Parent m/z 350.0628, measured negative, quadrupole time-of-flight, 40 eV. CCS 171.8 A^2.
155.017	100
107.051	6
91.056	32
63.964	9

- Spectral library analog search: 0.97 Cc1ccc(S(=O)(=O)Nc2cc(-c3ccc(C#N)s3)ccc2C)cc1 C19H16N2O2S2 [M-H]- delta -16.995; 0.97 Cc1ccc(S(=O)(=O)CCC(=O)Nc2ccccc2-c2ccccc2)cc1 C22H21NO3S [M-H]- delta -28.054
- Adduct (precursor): [M-H]-
- Proposed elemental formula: C17H18ClNO3S
- Fragment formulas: 155.017 C7H7O2S-, 91.056 C7H7-, 63.964 O2S-
- Which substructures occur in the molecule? amide; sulfone; benzene ring; aryl chloride
- Best-matching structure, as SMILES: c1(C)ccc(S(=O)(=O)CCC(=O)Nc2cccc(Cl)c2C)cc1
